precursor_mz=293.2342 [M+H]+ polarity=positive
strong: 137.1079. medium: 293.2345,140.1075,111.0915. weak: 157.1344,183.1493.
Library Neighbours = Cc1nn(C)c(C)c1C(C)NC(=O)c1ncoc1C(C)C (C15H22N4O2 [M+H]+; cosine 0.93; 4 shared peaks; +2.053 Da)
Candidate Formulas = C13H29FN4O2 (-1.8 ppm), C16H28N4O (+2.1 ppm), C9H25FN10 (+7.4 ppm), C13H32N4OS (-9.4 ppm); 7 CHNOPSFCl formulas within 10 ppm
Formula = C16H28N4O
Precursor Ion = C16H29N4O+
Smiles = Cc1nn(C)c(C)c1C(C)NC(=O)CC1CCN(C)CC1
Name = 2-(1-methylpiperidin-4-yl)-N-[1-(1,3,5-trimethyl-1H-pyrazol-4-yl)ethyl]acetamide
Instrument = Bruker timsTOF Pro 2
Collision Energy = 20 eV
Ccs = 168.0
